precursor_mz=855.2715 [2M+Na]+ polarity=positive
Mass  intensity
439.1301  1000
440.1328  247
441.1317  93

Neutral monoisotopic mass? 416.1406. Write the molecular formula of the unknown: C21H24N2O5S. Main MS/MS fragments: 439.1301 C21H24N2NaO5S+. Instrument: Bruker timsTOF Pro 2. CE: 40 eV. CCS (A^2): 283.8.
